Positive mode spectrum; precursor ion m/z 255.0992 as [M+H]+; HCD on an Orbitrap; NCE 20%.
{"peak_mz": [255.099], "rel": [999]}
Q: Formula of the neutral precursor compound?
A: C12H10N6O
